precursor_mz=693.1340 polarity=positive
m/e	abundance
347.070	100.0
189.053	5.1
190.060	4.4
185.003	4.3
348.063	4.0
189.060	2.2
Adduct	[2M+H]+
Neutral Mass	346.0623
Formula	C16H14N2O5S
Smiles	c1sc(CNC(=O)C2=Cc3cccc(OC)c3OC2)nc1C(=O)O
Instrument	Bruker timsTOF Pro 2
Collision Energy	20 eV
Ccs	240.0
